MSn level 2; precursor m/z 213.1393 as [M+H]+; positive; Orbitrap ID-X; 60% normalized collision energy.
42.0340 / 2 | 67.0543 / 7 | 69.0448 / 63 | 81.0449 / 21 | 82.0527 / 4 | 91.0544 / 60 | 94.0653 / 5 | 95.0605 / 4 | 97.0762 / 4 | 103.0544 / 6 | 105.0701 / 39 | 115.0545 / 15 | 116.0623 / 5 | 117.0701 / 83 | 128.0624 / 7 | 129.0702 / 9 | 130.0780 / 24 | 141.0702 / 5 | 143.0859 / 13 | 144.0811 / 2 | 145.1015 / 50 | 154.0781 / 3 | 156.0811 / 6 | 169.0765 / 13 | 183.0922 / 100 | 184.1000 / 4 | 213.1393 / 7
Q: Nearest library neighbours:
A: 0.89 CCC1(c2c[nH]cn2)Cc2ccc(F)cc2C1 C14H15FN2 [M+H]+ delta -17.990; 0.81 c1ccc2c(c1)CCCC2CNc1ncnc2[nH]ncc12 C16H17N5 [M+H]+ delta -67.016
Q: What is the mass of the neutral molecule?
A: 212.1313
Q: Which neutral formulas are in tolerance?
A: C11H17FN2O (-2.2 ppm), C14H16N2 (+3.2 ppm)
Q: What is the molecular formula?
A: C14H16N2
Q: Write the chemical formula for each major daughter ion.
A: 183.0922 C12H11N2+, 117.0701 C9H9+, 69.0448 C3H5N2+
Q: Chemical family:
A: Indanes
Q: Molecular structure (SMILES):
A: CCC1(c2cnc[nH]2)Cc2ccccc2C1
Q: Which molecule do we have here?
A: Atipamezole
